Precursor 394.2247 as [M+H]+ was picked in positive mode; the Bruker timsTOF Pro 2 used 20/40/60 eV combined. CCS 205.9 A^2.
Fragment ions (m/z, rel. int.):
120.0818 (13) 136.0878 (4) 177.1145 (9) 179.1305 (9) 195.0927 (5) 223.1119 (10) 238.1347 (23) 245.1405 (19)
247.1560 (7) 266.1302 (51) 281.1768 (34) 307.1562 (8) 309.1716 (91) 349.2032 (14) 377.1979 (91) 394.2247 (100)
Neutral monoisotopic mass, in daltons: 393.2165
Formula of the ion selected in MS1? C22H28N5O2+
Interpreted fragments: 377.1979 C22H25N4O2+, 309.1716 C18H21N4O+, 281.1768 C17H21N4+, 266.1302 C16H16N3O+, 238.1347 C15H16N3+
How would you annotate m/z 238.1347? C15H16N3+
Which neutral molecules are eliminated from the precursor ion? H3N (ammonia) to 377.1979
Elemental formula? C22H27N5O2
Sum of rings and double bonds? 12
What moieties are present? amide; primary amine; aniline nitrogen; benzene ring; pyridine; piperazine
Proposed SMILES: Cc1ccccc1C(N)C(=O)Nc1ccc(N2CCN(C(=O)C3CC3)CC2)nc1
